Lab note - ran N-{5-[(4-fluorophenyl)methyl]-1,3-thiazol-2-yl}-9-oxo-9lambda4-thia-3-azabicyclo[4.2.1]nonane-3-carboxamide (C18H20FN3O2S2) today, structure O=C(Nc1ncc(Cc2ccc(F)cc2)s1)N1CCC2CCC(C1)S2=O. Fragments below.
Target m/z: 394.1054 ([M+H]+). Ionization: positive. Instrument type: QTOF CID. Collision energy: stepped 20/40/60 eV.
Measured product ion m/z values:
89.006; 6 <C3H5OS+> | 98.097; 4 | 109.046; 12 <C7H6F+> | 142.069; 3
160.080; 25 <C7H14NOS+> | 186.059; 2 <C8H12NO2S+> | 235.035; 100 <C11H8FN2OS+> | 394.107; 97 <C18H21FN3O2S2+>
CCS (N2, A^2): 198.0
